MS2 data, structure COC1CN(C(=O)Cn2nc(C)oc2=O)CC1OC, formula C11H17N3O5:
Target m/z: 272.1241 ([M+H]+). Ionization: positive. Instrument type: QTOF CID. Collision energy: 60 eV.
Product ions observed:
tall [>30%]: m/z 84.045 [C4H6NO+] 98.060 [C5H8NO+] 100.040 [C4H6NO2+]
medium [5-30%]: m/z 68.051 [C4H6N+] 80.049 [C5H6N+] 82.029 [C4H4NO+] 83.037 [C4H5NO+] 97.053 [C5H7NO+]
